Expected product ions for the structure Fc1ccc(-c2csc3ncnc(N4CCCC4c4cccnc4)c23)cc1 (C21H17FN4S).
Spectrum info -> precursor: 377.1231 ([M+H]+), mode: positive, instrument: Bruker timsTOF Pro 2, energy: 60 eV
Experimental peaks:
91.055 10 "C7H7+", 103.054 5 "C8H7+", 115.055 64 "C9H7+", 117.058 100, 130.066 74 "C9H8N+", 131.074 10, 132.081 29 "C9H10N+", 158.041 11, 202.013 6, 203.021 9, 229.023 20 "C12H6FN2S+", 231.039 8 "C12H8FN2S+", 243.027 6, 246.050 9 "C12H9FN3S+", 258.050 31 "C13H9FN3S+", 270.051 9 "C14H9FN3S+"
CCS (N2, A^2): 251.1
